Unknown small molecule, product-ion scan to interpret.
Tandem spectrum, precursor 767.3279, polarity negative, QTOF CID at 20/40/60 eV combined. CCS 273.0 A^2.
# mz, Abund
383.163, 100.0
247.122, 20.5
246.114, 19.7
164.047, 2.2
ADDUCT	[2M-H]-
NEUTRAL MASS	384.1685
PRECURSOR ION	C42H47N4O10-
FRAGMENTS	383.163 C21H23N2O5-; 246.114 C14H16NO3-
FORMULA	C21H24N2O5
RDBE	11
GROUPS	carboxylic acid, amide, benzene ring, pyridine, piperidine
SMILES	CCOc1cc(C(=O)N2CCC(C(=O)O)CC2)ccc1OCc1cccnc1
